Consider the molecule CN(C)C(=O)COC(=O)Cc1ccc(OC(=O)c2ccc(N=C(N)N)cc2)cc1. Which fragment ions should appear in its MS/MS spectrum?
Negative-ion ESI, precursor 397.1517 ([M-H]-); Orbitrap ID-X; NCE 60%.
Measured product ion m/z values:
mass=74.060, height=87 "C3H8NO-"
mass=86.060, height=302
mass=102.055, height=159
mass=106.042, height=1000
mass=107.050, height=149 "C7H7O-"
mass=123.044, height=303
mass=133.028, height=141
